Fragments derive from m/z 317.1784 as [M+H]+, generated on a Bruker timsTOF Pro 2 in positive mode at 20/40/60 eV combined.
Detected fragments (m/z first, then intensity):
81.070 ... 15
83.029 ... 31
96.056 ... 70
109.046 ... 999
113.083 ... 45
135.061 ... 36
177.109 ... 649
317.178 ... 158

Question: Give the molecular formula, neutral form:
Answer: C17H21FN4O
Question: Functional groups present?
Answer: amide; benzene ring; aryl fluoride
Question: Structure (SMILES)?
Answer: CC(NC(=O)C1(c2ccc(F)cc2)CCCCC1)c1nc[nH]n1
Question: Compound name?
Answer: 1-(4-fluorophenyl)-N-[1-(1H-1,2,4-triazol-3-yl)ethyl]cyclohexane-1-carboxamide
